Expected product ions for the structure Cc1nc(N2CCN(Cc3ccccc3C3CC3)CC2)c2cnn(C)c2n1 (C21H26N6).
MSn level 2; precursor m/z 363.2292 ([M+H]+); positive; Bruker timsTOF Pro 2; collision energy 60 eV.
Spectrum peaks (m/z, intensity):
INTENSE [>30%]: 91.055
MODERATE [5-30%]: 115.055 116.062 128.062 129.070 131.086 147.067 190.109
CCS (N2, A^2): 197.1
